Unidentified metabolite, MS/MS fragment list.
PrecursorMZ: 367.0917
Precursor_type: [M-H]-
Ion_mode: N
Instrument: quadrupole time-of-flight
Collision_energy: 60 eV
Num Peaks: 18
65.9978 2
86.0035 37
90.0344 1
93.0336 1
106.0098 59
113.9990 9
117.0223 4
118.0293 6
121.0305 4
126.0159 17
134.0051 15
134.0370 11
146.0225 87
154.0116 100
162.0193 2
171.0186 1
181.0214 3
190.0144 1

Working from [M-H]-: M = 367.0917 + 1.0073 = 368.0990 Da.
Candidates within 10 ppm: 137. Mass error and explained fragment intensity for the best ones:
C12H13FN8O5 -0.9 ppm, 100%
C14H16F4N2O5 -1.5 ppm, 100%
C17H15F3N2O4 +1.6 ppm, 100%
C17H15F3N2O4 and C12H13FN8O5 tie on the fragments. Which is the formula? C17H15F3N2O4 (+1.6 ppm, RDBE 10).
Main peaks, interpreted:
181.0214 C8H3F2N2O-, loss of C9H11FO3
146.0225 C6H3F3N-, loss of C11H11NO4
134.0370 C8H6O2-, loss of C9H8F3N2O2
134.0051 C7HFNO-, loss of C10H13F2NO3
126.0159 C6H2F2N-, loss of C11H12FNO4
118.0293 C7H4NO-, loss of C10H10F3NO3
117.0223 C7H3NO-, loss of C10H11F3NO3
106.0098 C6HFN-, loss of C11H13F2NO4
In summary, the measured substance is COc1ccc(OC)c(C(=O)NCC(=O)Nc2ccc(F)c(F)c2F)c1, of composition C17H15F3N2O4.
